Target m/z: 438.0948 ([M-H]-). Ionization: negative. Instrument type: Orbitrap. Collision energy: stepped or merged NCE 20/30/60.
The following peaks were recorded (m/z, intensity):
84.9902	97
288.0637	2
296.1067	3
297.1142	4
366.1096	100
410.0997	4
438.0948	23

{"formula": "C24H16F3NO4", "smiles": "O=C(O)C(=O)c1cn(Cc2ccccc2)c2ccc(-c3ccc(OC(F)(F)F)cc3)cc12", "name": "Tiplaxtinin"}
